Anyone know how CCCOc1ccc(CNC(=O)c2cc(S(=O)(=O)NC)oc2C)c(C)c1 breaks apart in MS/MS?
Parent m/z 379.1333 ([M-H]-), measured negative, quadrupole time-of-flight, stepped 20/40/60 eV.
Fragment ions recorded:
63.9622 7 O2S-
64.9705 15 HO2S-
81.0339 3 C5H5O-
93.9967 100 CH4NO2S-
132.0459 9 C8H6NO-
134.0607 12 C8H8NO-
241.0740 4
284.1295 80 C17H18NO3-
315.1706 7
379.1339 82 C18H23N2O5S-
CCS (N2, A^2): 209.6
